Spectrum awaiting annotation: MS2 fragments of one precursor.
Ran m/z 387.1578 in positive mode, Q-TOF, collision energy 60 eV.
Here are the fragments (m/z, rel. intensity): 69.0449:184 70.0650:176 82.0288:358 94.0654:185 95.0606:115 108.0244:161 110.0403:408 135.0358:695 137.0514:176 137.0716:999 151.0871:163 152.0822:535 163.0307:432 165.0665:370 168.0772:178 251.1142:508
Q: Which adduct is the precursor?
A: [M+H]+
Q: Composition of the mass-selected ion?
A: C18H20FN6O3+
Q: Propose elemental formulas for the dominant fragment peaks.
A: 251.1142 C11H15N4O3+; 168.0772 C7H10N3O2+; 163.0307 C8H4FN2O+; 152.0822 C7H10N3O+; 137.0514 C7H6FN2+; 135.0358 C7H4FN2+; 82.0288 C4H4NO+; 70.0650 C4H8N+
Q: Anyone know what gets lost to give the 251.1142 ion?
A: C7H5FN2
Q: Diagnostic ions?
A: 70.0650 = pyrrolinium (proline/pyrrolidine immonium)
Q: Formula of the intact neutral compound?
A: C18H19FN6O3
Q: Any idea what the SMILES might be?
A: Cn1c(N2CCC(NC(=O)c3ncc4c(F)cccn34)C2)cc(=O)n(C)c1=O
